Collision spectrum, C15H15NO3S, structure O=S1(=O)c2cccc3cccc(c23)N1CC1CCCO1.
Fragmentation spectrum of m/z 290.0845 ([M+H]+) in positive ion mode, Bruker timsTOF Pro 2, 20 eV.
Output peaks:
abundant [30-100%] at m/z 218.027, 85.065, 206.028, 290.084, 142.066.
less abundant [5-30%] at m/z 67.054, 226.123, 220.025, 182.097, 208.025, 272.074, 208.113.
low abundance [0-5%] at m/z 244.044, 180.081.
CCS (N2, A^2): 158.6
